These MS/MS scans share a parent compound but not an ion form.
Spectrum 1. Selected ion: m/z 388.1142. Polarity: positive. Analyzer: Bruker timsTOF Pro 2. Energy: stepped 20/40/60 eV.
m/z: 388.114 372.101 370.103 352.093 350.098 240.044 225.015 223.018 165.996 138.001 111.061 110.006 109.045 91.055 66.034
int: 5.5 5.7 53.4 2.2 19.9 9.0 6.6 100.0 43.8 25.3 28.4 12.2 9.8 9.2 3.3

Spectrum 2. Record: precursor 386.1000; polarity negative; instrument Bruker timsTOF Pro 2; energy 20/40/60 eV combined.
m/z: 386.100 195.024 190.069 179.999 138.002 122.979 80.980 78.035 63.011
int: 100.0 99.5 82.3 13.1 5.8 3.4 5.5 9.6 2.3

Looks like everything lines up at 387.1069 from 388.1142 as [M+H]+; 387.1073 from 386.1000 as [M-H]- neutral.
Formula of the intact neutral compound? C16H19F2N3O4S
Fragment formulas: from the [M+H]+ precursor, 370.103 C16H18F2N3O3S+; 223.018 C9H7N2O3S+; 165.996 C7H4NO2S+; 111.061 C7H8F+; 109.045 C7H6F+
Which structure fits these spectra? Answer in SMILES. Cn1c(=O)c2cc(C(=O)NCC3(O)CCC(F)(F)CC3)sc2n(C)c1=O
